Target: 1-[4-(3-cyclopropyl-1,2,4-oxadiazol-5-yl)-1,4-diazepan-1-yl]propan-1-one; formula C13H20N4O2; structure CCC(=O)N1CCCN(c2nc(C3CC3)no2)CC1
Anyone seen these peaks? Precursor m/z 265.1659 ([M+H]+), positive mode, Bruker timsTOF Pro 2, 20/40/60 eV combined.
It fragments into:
{127.0869;1.00(C6H11N2O+) 209.1401;0.77(C10H17N4O+) 265.1665;0.54(C13H21N4O2+) 99.0558;0.17 99.0923;0.12(C5H11N2+) 183.1131;0.11 84.0814;0.08(C5H10N+) 98.0845;0.03(C5H10N2+) 109.0401;0.02(C5H5N2O+)}
